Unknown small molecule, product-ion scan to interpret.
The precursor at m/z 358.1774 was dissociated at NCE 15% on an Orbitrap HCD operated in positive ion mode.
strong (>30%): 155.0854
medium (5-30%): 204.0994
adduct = [M+H]+
neutral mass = 357.1704
precursor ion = C22H23F3N+
fragments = 204.0994 C10H13F3N+, 155.0854 C12H11+
formula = C22H22F3N
rdbe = 11
class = Naphthalenes
groups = secondary amine, benzene ring, trifluoromethyl
name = Cinacalcet
smiles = CC(NCCCc1cccc(C(F)(F)F)c1)c1cccc2ccccc12
